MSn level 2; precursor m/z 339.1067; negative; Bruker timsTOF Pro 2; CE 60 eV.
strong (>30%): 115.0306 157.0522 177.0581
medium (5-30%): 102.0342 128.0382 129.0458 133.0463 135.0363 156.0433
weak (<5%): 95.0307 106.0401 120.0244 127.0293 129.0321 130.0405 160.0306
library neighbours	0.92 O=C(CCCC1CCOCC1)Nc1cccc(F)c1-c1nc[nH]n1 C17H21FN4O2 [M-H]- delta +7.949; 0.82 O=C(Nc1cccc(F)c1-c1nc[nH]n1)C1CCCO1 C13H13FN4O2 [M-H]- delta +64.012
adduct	[M-H]-
formula	C18H14F2N4O
precursor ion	C18H13F2N4O-
fragments	177.0581 C8H6FN4-, 157.0522 C8H5N4-, 133.0463 C9H6F-, 129.0458 C8H5N2-, 128.0382 C8H4N2-
smiles	O=C(Nc1cccc(F)c1-c1nc[nH]n1)C1CC1c1ccc(F)cc1
name	(1R,2R)-N-[3-fluoro-2-(1H-1,2,4-triazol-3-yl)phenyl]-2-(4-fluorophenyl)cyclopropane-1-carboxamide
